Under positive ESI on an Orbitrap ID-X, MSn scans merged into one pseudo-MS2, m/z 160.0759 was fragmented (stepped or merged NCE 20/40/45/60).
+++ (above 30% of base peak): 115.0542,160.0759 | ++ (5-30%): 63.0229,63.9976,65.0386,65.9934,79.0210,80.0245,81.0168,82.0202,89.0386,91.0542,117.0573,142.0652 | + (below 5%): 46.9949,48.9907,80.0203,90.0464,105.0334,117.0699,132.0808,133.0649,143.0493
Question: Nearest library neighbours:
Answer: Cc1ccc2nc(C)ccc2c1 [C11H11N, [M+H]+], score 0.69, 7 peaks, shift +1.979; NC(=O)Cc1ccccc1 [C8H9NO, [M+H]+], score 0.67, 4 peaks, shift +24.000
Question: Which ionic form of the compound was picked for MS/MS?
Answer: [M+H]+
Question: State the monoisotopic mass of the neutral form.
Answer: 159.0684
Question: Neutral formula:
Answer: C10H9NO
Question: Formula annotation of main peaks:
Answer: 142.0652 C10H8N+, 117.0573 C8H7N+, 115.0542 C9H7+, 91.0542 C7H7+, 89.0386 C7H5+
Question: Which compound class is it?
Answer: Indanes / Indanones
Question: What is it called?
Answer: Drinidene
Question: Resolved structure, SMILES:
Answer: NC=C1Cc2ccccc2C1=O
